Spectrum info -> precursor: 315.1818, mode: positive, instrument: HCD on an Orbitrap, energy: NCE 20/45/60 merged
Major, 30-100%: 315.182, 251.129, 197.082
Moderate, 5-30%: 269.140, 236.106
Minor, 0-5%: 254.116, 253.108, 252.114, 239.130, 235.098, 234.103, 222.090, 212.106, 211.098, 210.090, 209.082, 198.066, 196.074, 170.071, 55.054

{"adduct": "[M+H]+", "neutral_mass": "314.1743", "candidate_formulas": "C17H22N4O2 (+0.8 ppm), C12H25F3N4S (-2.2 ppm), C9H26N6O4S (+2.9 ppm); 14 CHNOPSFCl formulas within 5 ppm", "formula": "C17H22N4O2", "fragments": "269.140 C15H17N4O+; 251.129 C15H15N4+; 235.098 C14H11N4+; 197.082 C11H9N4+", "class": "Organoheterocyclic compounds > Quinolines and derivatives > Imidazoquinolines", "groups": "alcohol, benzene ring, pyridine, imidazole", "smiles": "CCOCc1nc2c(N)nc3ccccc3c2n1CC(C)(C)O", "name": "1-[2-(ethoxymethyl)-4-imino-5H-imidazo[4,5-c]quinolin-1-yl]-2-methylpropan-2-ol"}
